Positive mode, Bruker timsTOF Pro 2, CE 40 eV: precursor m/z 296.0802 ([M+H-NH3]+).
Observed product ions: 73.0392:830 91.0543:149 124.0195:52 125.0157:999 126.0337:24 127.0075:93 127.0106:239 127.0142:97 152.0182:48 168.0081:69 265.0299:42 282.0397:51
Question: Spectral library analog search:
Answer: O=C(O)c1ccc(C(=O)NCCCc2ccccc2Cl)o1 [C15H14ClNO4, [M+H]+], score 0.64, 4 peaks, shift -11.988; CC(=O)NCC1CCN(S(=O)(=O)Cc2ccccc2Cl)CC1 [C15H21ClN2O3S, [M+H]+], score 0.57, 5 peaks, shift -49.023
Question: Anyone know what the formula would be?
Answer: C13H17ClN4O3
Question: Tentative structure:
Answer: c1(Cl)ccc(CC(C)NC(=O)NC(C(N)=O)C(N)=O)cc1
